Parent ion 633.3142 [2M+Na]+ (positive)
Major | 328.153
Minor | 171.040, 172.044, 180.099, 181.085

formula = C17H23NO4
precursor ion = C34H46N2NaO8+
fragments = 181.085 C10H13O3+
smiles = CC(C)C1OCCC1C(=O)NC(C)(C(=O)O)c1ccccc1
instrument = Bruker timsTOF Pro 2
collision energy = stepped 20/40/60 eV
ccs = 245.2
